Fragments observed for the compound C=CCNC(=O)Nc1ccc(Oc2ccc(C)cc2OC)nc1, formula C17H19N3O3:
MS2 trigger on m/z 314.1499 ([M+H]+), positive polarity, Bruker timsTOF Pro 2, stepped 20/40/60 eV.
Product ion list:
(77.039,6)
(79.054,4)
(81.045,5)
(91.055,18)
(92.062,9)
(107.050,8)
(109.040,6)
(119.024,3)
(121.065,11)
(122.073,49)
(199.087,4)
(214.073,2)
(225.066,31)
(231.113,2)
(241.062,2)
(242.069,4)
(257.093,100)
(314.151,46)
CCS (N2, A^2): 180.6
